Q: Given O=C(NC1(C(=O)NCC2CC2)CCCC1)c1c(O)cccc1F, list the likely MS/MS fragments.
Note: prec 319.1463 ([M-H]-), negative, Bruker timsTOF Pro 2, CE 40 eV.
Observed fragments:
91.019 10 C6H3O-
111.025 100 C6H4FO-
128.072 25
136.020 8 C7H3FNO-
154.031 3 C7H5FNO2-
181.135 6 C10H17N2O-
204.083 3 C12H11FNO-
207.114 11 C11H15N2O2-
319.146 4 C17H20FN2O3-
CCS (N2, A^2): 175.0
